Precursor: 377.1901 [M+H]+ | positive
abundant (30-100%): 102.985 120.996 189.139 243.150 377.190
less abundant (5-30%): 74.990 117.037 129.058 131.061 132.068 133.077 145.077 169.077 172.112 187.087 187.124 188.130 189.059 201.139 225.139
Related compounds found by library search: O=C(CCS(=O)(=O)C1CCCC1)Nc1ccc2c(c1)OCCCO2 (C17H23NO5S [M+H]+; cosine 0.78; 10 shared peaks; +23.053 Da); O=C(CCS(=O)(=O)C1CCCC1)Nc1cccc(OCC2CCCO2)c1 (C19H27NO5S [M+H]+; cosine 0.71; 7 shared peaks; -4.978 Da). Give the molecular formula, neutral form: C20H28N2O3S. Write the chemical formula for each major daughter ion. 243.150 C15H19N2O+; 225.139 C15H17N2+; 189.139 C12H17N2+; 187.087 C11H11N2O+; 145.077 C9H9N2+; 133.077 C8H9N2+; 120.996 C3H5O3S+; 102.985 C3H3O2S+. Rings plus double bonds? 8. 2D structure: CC(C)Cn1ccc2cc(NC(=O)CCS(=O)(=O)C3CCCC3)ccc21. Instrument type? Bruker timsTOF Pro 2. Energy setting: 20/40/60 eV combined. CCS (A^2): 199.4.
